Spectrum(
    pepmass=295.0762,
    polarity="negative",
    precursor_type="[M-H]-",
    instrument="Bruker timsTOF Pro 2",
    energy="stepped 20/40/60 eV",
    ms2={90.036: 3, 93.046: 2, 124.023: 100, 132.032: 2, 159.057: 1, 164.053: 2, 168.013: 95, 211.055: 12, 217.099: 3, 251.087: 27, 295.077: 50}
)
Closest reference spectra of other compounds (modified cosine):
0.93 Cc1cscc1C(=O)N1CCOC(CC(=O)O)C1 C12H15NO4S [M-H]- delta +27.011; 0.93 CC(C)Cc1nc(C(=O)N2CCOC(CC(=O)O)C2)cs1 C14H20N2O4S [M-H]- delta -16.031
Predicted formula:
C13H16N2O4S
Which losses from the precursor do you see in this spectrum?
CO2 (carbon dioxide) to 251.087
Best-matching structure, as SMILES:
O=C(O)CC1CN(C(=O)c2csc(C3CC3)n2)CCO1
